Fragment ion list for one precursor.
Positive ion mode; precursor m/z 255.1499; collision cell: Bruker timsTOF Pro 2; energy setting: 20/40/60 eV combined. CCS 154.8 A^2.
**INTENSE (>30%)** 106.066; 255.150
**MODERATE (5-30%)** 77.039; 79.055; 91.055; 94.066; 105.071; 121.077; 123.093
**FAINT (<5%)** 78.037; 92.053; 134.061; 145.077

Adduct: [M+H]+
Formula: C16H18N2O
Smiles: Cc1ccc(CNC(=O)CCc2ccccc2)cn1
